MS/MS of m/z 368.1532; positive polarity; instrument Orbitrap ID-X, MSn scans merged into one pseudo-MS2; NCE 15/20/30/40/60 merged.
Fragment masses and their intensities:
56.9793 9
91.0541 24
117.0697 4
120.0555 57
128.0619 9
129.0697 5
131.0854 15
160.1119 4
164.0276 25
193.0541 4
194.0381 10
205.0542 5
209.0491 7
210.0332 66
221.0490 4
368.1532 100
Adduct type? [M+H]+
Monoisotopic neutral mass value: 367.1467
Suggest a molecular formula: C19H21N5OS
Assign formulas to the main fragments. 209.0491 C8H9N4OS+; 205.0542 C9H9N4S+; 194.0381 C8H8N3OS+; 164.0276 C7H6N3S+; 131.0854 C10H11+; 129.0697 C10H9+; 128.0619 C10H8+; 91.0541 C7H7+
Molecular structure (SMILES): Cn1cc(-c2nc(C(=O)N3CC(CN)C(c4ccccc4)C3)cs2)cn1
